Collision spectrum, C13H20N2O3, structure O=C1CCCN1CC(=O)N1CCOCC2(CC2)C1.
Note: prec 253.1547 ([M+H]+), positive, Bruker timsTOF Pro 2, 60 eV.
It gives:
<peaks>
98.060 , 1.00 "C5H8NO+"
70.066 , 0.66 "C4H8N+"
69.034 , 0.31 "C4H5O+"
68.050 , 0.09 "C4H6N+"
</peaks>
